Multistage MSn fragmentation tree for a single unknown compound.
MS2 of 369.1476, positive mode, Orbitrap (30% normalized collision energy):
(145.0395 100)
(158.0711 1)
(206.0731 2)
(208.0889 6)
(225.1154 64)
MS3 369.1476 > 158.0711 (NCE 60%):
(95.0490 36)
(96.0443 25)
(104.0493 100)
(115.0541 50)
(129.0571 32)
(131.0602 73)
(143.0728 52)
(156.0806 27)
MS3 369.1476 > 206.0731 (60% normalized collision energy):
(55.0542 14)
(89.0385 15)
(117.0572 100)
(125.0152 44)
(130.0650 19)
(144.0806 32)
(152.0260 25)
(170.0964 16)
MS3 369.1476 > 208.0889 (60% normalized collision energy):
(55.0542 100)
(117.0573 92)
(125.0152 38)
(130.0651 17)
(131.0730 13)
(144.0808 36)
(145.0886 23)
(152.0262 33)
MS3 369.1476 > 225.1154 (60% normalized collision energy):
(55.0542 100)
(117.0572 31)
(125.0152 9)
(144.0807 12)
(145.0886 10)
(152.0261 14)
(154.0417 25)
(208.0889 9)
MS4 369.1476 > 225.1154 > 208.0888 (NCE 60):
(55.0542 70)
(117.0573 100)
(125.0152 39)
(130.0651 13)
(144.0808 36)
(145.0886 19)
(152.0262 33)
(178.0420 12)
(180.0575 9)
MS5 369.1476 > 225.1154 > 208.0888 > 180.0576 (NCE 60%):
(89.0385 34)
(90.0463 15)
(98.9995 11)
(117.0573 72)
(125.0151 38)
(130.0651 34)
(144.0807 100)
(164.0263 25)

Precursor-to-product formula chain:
C20H22ClN4O+ -(C11H14ClNO)-> C9H8N3+
C20H22ClN4O+ -(C8H9N3O)-> C12H13ClN+
C20H22ClN4O+ -(C8H7N3O)-> C12H15ClN+
C20H22ClN4O+ -(C8H4N2O)-> C12H18ClN2+ -(H3N)-> C12H15ClN+ -(C2H4)-> C10H11ClN+
Adduct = [M+H]+
Formula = C20H21ClN4O
Smiles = C1C(CNC(=O)c2c[nH]c3ncccc23)CCN1c1cc(Cl)ccc1C
